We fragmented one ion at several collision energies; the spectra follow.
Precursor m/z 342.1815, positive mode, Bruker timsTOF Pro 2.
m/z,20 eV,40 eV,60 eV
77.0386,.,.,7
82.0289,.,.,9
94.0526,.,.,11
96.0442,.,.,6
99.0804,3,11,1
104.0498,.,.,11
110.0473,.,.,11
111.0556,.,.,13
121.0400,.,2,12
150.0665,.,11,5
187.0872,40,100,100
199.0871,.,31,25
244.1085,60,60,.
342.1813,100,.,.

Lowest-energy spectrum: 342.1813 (C19H24N3O3+) on top. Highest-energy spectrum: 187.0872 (C11H11N2O+) on top.
adduct	[M+H]+
formula	C19H23N3O3
smiles	CC(C)(C)CC(=O)NCC(=O)Nc1cnccc1Oc1ccccc1
